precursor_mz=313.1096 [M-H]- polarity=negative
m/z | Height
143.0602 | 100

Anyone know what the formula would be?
C19H14N4O
Structural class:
Organoheterocyclic compounds / Quinolines and derivatives
Which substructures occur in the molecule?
urea; benzene ring; pyridine
Structure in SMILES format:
O=C(Nc1ccc2ncccc2c1)Nc1ccc2ncccc2c1
Compound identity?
1,3-Di-6-quinolylurea
MS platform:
Orbitrap ID-X
Collision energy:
NCE 15
